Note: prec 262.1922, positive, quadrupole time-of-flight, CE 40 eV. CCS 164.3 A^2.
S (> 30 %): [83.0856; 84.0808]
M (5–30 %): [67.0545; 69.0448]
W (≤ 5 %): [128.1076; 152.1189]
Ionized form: [M+H]+
Chemical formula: C15H23N3O
Structure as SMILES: O=C(NC1CCCC1n1ccnc1)C1CCCCC1
Name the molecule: N-[2-(1H-imidazol-1-yl)cyclopentyl]cyclohexanecarboxamide
